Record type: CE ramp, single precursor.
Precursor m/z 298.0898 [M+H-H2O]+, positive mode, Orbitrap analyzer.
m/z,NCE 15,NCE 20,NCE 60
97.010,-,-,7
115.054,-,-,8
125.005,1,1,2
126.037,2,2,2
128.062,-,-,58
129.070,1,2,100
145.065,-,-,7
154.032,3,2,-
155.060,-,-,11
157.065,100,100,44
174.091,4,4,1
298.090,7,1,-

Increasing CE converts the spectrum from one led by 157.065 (C11H9O+) to one led by 129.070 (C10H9+).
Question: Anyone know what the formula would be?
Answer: C17H17NO3S
Question: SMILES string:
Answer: O=C(Cc1cccs1)NCCC(O)c1cc2ccccc2o1
